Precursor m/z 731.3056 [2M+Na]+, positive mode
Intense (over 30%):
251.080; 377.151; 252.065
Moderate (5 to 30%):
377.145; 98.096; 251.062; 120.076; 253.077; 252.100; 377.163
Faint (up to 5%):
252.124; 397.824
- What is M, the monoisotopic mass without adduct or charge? 354.1580
- Composition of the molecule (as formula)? C20H22N2O4
- Fragment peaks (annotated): 252.100 C14H15NNaO2+, 252.065 C15H10NO3+, 251.080 C13H12N2NaO2+, 98.096 C6H12N+
- Proposed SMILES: O=C(NC1(C(=O)O)CCCCC1)c1cccc(OCc2cccnc2)c1
- Assigned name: 1-{3-[(pyridin-3-yl)methoxy]benzamido}cyclohexane-1-carboxylic acid
- Instrument: Bruker timsTOF Pro 2
- Energy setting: 60 eV
- Collision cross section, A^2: 270.6
